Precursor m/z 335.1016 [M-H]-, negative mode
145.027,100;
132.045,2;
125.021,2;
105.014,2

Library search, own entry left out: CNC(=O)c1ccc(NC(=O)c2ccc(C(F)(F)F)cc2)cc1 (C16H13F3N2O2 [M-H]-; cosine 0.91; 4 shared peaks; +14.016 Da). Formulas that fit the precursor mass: C17H15F3N2O2 (+0.9 ppm), C15H26ClO2PS (+2.7 ppm), C14H19F3N2O2S (-9.1 ppm); 82 CHNOPSFCl formulas within 10 ppm. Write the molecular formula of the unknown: C17H15F3N2O2. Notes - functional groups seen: amide; benzene ring; trifluoromethyl. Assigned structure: CNC(=O)Cc1ccc(NC(=O)c2ccc(C(F)(F)F)cc2)cc1. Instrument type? Bruker timsTOF Pro 2. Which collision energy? 60 eV. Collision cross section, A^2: 182.5.
